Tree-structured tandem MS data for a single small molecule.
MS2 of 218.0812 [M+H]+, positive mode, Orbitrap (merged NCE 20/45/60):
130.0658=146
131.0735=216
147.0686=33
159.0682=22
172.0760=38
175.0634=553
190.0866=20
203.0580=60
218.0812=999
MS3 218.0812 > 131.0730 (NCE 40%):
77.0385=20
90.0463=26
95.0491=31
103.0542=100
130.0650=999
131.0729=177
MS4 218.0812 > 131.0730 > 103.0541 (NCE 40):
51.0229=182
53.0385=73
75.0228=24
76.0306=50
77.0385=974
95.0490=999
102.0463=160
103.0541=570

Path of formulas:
C12H12NO3+ -(C3H3O3)-> C9H9N+ -(CH2N)-> C8H7+
1. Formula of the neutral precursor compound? C12H11NO3
2. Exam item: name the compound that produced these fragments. 6-methoxy-2-methylquinoline-4-carboxylic acid
3. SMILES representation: C(=O)(O)c1cc(C)nc2ccc(OC)cc12
